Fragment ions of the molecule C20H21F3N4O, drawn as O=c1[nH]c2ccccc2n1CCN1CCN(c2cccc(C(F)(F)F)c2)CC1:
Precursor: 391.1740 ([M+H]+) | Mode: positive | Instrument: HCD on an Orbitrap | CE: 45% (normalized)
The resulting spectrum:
161.071 100
119.060 18
84.081 3
200.068 2
257.126 2
